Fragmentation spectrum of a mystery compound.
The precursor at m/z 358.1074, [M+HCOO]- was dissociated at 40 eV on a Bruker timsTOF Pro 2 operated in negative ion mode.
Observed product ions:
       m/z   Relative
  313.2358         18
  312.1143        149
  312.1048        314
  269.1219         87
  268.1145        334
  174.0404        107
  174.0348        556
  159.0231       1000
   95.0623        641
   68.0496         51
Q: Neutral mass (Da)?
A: 313.1096
Q: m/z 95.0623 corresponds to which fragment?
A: C5H7N2-
Q: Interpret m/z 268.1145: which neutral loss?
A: C2H2O4
Q: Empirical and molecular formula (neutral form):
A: C13H19N3O4S
Q: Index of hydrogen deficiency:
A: 6
Q: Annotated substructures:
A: carboxylic acid, sulfonamide, piperidine, pyrazole
Q: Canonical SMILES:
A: Cc1cnn(C)c1S(=O)(=O)N1CCC2(CC1)CC2C(=O)O
Q: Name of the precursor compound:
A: 6-[(1,4-dimethyl-1H-pyrazol-5-yl)sulfonyl]-6-azaspiro[2.5]octane-1-carboxylic acid
